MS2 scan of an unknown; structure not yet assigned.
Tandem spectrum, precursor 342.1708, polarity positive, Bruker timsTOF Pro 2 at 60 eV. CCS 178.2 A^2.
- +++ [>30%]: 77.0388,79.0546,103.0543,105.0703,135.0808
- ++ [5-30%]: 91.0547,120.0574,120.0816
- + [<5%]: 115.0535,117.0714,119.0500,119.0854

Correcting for [M+H]+, the parent compound comes out at 342.1708 - 1.0073 = 341.1635 Da.
Accurate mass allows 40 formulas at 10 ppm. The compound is C20H23NO4 (+2.4 ppm, 10 rings plus double bonds).
What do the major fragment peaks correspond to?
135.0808 C9H11O+, loss of C11H13NO3
105.0703 C8H9+, loss of C12H15NO4
103.0543 C8H7+, loss of C12H17NO4
79.0546 C6H7+, loss of C14H17NO4
77.0388 C6H5+, loss of C14H19NO4; phenyl
Assign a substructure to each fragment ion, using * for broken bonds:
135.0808 *C(C)c1ccccc1OC
79.0546 *c1ccccc1
77.0388 *c1ccccc1
Candidate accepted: COc1ccccc1C(C)NC(=O)CC(C)(C(=O)O)c1ccccc1, C20H23NO4.
